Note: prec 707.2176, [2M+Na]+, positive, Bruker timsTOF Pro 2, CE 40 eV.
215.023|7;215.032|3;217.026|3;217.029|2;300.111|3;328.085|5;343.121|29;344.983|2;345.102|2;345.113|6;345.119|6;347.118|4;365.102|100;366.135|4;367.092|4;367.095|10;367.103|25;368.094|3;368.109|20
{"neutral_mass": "342.1135", "formula": "C19H19ClN2O2", "fragments": "365.102 C19H19ClN2NaO2+; 215.023 C11H9ClNaO+", "groups": "amide; benzene ring; piperidine; aryl chloride", "smiles": "NC(=O)C1CCN(C(=O)c2cc(-c3ccccc3)ccc2Cl)CC1", "name": "1-{4-chloro-[1,1'-biphenyl]-3-carbonyl}piperidine-4-carboxamide"}
